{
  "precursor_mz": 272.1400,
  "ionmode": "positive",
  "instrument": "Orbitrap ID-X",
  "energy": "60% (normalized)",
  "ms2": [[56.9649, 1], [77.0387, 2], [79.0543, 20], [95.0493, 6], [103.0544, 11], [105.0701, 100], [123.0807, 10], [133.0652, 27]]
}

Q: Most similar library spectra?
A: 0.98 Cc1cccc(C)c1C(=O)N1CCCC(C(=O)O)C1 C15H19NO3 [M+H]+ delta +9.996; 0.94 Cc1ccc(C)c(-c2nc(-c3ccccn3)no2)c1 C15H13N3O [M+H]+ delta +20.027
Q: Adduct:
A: [M+H]+
Q: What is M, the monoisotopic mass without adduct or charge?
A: 271.1321
Q: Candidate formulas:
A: C9H23Cl2N5 (-1.2 ppm), C15H17N3O2 (+2.4 ppm), C13H22NO3P (-3.7 ppm); 10 CHNOPSFCl formulas within 5 ppm
Q: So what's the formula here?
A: C15H17N3O2
Q: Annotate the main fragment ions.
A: 133.0652 C9H9O+, 105.0701 C8H9+, 103.0544 C8H7+
Q: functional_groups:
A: amide; benzene ring
Q: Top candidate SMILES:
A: Cc1cccc(C(=O)NCc2noc(C3CC3)n2)c1C
